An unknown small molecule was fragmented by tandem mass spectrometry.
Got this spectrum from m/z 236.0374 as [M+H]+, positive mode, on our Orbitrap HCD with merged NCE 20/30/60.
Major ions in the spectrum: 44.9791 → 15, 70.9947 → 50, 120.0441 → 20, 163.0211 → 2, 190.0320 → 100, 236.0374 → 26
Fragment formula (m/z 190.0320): C10H8NOS+. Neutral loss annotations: CH2O2 (formic acid (or H2O + CO)) to 190.0320. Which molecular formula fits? C11H9NO3S. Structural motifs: carboxylic acid; phenol; benzene ring; thiazole. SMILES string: c1(CC(=O)O)csc(-c2ccc(O)cc2)n1.
